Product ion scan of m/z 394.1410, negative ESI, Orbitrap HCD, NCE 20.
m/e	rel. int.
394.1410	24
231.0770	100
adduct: [M-H]-
formula: C21H21N3O5
smiles: O=C(Nc1cnc2c(c1)COCC2)C1CC(=O)N(c2ccc3c(c2)OCCO3)C1
